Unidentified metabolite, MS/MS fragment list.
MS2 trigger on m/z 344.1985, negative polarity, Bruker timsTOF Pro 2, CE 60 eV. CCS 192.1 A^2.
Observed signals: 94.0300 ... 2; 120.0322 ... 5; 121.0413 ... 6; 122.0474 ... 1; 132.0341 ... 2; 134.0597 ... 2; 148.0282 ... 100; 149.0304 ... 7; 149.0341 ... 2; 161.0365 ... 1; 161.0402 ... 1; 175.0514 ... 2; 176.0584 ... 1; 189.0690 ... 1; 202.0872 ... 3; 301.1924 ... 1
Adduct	[M-H]-
Neutral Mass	345.2052
Precursor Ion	C19H26N3O3-
Fragments	202.0872 C12H12NO2-, 148.0282 C7H4N2O2-, 121.0413 C6H5N2O-, 120.0322 C6H4N2O-
Formula	C19H27N3O3
Rdbe	8
Groups	amide, lactam, tertiary amine, benzene ring, piperidine
Smiles	CC1Oc2ccc(NC(=O)C(C(C)C)N3CCCCC3)cc2NC1=O
